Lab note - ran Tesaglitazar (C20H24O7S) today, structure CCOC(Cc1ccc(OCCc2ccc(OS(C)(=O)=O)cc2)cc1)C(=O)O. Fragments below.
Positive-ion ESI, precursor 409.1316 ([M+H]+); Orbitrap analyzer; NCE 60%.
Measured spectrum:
(121.0647 100) "C8H9O+"
(120.0569 40) "C8H8O+"
(79.0211 11)
(119.0492 10) "C8H7O+"
(199.0427 9) "C9H11O3S+"
(91.0539 8) "C7H7+"
(93.0699 6) "C7H9+"
